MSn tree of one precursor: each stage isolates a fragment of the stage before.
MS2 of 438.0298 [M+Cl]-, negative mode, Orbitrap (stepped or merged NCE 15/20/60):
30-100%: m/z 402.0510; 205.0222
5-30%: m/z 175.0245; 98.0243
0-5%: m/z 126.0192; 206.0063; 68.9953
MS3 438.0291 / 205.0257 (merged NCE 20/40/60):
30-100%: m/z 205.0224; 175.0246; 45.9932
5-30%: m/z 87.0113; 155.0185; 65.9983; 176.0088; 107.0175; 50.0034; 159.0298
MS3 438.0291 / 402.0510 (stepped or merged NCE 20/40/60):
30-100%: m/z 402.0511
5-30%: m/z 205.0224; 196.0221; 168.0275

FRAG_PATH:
C13H11ClF6N3O5-, minus C4H6ClF6NO gives C9H5N2O4-
C13H11ClF6N3O5-, minus ClH gives C13H10F6N3O5-
- Candidate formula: C13H11F6N3O5
- Molecular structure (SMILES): CC(O)(CNC(=O)C(F)(F)F)C(=O)Nc1ccc([N+](=O)[O-])c(C(F)(F)F)c1
- What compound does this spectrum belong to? Topilutamide
